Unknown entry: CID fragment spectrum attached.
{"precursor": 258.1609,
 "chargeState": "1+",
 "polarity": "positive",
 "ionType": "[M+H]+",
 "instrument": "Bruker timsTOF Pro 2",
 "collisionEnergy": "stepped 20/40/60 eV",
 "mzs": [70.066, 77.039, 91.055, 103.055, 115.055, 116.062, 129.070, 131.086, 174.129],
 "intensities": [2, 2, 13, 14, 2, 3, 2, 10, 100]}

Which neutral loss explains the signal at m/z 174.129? C3H4N2O. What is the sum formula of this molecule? C15H19N3O. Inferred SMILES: C1CC(c2ccccc2)CCN1Cc1nnc(C)o1.
